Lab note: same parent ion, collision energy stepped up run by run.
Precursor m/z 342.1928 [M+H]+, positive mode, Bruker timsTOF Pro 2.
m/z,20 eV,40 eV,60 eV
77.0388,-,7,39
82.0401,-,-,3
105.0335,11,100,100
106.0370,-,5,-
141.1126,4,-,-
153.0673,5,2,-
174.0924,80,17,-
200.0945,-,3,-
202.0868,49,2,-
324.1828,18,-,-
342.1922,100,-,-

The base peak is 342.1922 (C18H24N5O2+) when the collision energy is low and 105.0335 (C7H5O+) when it is high.
State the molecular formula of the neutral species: C18H23N5O2. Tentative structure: c1ccccc1C(=O)N1CCCC1C(=O)NCc1nncn1C(C)C.
